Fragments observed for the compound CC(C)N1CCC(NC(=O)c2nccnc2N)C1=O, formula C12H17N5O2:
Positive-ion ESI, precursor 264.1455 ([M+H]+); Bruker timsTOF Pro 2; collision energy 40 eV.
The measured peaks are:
94.041 100
84.045 43
67.029 12
122.035 9
126.092 8
121.052 7
72.081 4
165.078 3
